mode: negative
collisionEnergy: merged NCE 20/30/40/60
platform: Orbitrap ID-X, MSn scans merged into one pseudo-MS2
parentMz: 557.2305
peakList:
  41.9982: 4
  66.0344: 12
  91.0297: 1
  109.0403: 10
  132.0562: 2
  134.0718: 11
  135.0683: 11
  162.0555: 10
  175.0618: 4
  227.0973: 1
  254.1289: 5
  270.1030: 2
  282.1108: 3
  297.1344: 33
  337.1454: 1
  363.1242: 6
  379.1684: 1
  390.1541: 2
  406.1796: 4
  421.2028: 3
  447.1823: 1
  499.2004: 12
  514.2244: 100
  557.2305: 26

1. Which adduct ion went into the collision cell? [M-H]-
2. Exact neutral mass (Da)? 558.2391
3. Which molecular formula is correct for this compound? C30H31FN6O4
4. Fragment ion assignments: 514.2244 C29H29FN5O3-, 297.1344 C16H17N4O2-, 134.0718 C7H8N3-, 109.0403 C5H5N2O-, 66.0344 C4H4N-
5. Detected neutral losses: CHNO (isocyanic acid) to 514.2244
6. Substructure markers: 41.9982 = cyanate
7. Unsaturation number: 18
8. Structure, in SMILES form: COc1c(C)cc(NC(=O)c2nn(Cc3ccc(F)cc3)c3c2CN(C(=O)c2ccc[nH]2)CC3(C)C(N)=O)cc1C
